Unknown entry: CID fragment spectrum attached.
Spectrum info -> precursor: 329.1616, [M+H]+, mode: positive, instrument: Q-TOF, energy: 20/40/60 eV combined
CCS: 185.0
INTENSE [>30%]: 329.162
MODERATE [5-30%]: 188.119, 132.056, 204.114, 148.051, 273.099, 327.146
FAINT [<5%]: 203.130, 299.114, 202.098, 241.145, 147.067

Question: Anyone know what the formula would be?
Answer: C17H20N4O3
Question: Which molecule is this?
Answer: methyl (1S,2R)-2-{3-[6-(piperidin-1-yl)pyridin-3-yl]-1,2,4-oxadiazol-5-yl}cyclopropane-1-carboxylate
Question: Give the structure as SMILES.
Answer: n1oc(C2CC2C(=O)OC)nc1-c1ccc(N2CCCCC2)nc1
